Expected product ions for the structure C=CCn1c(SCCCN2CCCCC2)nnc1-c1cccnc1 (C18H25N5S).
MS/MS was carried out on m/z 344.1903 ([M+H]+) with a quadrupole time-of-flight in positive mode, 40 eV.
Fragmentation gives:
STRONG (30-100%): 98.097	126.128
MEDIUM (5-30%): 158.101	259.102
WEAK (0-5%): 218.063	219.070
